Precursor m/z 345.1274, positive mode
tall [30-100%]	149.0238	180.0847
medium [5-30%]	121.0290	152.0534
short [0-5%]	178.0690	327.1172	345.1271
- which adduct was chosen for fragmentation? [M+H]+
- Which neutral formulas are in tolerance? C11H26ClN4O2PS (-0.4 ppm), C18H20N2O3S (+1.9 ppm), C14H24F3O2PS (+4.2 ppm), C18H17FN2O4 (+8.4 ppm); 81 CHNOPSFCl formulas within 10 ppm
- Assigned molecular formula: C18H20N2O3S
- Sum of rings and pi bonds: 10
- Annotated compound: 4-{[3-(4,5,6,7-tetrahydro-1,3-benzothiazol-2-yl)propyl]carbamoyl}benzoic acid
- Can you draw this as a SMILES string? O=C(O)c1ccc(C(=O)NCCCc2nc3c(s2)CCCC3)cc1
- Instrument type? Bruker timsTOF Pro 2
- Energy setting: 40 eV
- CCS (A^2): 187.8
